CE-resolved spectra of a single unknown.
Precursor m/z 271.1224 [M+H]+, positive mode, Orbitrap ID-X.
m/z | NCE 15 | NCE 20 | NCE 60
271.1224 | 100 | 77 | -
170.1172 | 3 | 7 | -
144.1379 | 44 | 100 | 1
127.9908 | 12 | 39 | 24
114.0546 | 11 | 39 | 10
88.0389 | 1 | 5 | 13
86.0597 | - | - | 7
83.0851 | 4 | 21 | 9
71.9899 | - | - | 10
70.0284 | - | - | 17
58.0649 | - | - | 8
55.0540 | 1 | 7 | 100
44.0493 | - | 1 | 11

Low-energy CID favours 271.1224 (C11H19N4O2S+), whereas high-energy CID favours 55.0540 (C4H7+).
Chemical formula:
C11H18N4O2S
So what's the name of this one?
3-(2-methylpropyl)-N-(1,2,3-thiadiazol-5-yl)morpholine-4-carboxamide
Q: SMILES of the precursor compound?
C1OCCN(C(=O)Nc2cnns2)C1CC(C)C
